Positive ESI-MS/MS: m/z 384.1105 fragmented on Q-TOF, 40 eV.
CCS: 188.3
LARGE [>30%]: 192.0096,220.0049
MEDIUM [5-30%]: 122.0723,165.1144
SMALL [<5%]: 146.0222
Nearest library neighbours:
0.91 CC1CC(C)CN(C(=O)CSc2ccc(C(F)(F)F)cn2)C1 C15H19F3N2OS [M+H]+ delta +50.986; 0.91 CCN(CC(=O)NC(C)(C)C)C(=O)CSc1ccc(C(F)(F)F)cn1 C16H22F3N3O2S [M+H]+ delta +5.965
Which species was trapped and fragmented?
[M+H]+
Theoretical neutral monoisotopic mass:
383.1028
Which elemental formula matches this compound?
C16H16F3N5OS
Exercise: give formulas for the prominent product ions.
220.0049 C8H5F3NOS+; 192.0096 C7H5F3NS+
Propose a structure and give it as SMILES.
O=C(CSc1ccc(C(F)(F)F)cn1)N1CCN(c2ncccn2)CC1
